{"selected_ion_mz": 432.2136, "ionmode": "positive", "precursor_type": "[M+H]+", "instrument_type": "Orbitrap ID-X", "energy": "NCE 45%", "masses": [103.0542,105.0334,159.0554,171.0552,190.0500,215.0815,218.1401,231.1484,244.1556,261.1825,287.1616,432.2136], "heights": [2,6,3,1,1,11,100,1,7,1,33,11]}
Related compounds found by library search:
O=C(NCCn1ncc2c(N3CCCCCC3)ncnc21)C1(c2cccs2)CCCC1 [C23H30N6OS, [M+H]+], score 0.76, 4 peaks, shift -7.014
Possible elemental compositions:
C19H30FN3O7 (-1.1 ppm), C23H25N7O2 (-1.5 ppm), C23H27F6N (+3.6 ppm), C17H29F4N3O5 (+4.6 ppm); 61 CHNOPSFCl formulas within 5 ppm
Elemental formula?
C23H25N7O2
Identify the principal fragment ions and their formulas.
287.1616 C14H19N6O+; 244.1556 C13H18N5+; 218.1401 C11H16N5+; 215.0815 C12H11N2O2+
What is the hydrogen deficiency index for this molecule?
15
Notes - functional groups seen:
amide, benzene ring, pyrazole, pyrimidine
Which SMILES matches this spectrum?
O=C(NCCn1ncc2c(N3CCCCCC3)ncnc21)c1cc(-c2ccccc2)on1
